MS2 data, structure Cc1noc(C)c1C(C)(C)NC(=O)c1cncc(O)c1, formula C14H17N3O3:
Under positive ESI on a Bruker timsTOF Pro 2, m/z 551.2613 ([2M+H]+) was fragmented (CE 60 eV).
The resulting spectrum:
tall (> 30 %): 139.0518
medium (5–30 %): 224.1287 97.0637 96.0464
Collision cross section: 224.0
